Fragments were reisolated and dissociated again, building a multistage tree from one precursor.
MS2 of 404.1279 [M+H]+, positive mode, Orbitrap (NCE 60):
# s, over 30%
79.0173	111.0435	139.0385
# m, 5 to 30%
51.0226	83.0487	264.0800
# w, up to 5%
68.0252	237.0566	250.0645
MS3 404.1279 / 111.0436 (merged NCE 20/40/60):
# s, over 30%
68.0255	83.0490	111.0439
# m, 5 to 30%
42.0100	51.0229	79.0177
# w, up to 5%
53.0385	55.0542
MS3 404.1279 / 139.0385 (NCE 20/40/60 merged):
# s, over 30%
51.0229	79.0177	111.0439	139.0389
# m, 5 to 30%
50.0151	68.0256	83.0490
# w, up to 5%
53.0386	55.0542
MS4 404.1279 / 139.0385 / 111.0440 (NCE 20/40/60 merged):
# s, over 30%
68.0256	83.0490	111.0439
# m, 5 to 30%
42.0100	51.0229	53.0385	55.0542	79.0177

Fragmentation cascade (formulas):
C19H22N3O5S+, minus C13H15N3O3S gives C6H7O2+
C19H22N3O5S+, minus C12H15N3O2S gives C7H7O3+, minus CO gives C6H7O2+
Question: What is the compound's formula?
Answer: C19H21N3O5S
Question: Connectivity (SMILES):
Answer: CCCc1cnc2c(c1SCc1ccc(C(=O)OC)o1)c(=O)n(C)c(=O)n2C
